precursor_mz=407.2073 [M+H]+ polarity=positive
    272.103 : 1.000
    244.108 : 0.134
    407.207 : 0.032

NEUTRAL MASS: 406.2005
FORMULA: C23H26N4O3
FRAGMENTS: 272.103 C14H14N3O3+, 244.108 C13H14N3O2+
SMILES: CCc1cccc(C)c1NC(=O)Cn1nc(N2CCOCC2)c2ccccc2c1=O
NAME: N-(2-ETHYL-6-METHYLPHENYL)-2-[4-(MORPHOLIN-4-YL)-1-OXO-1,2-DIHYDROPHTHALAZIN-2-YL]ACETAMIDE
INSTRUMENT: Orbitrap ID-X
COLLISION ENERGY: NCE 15
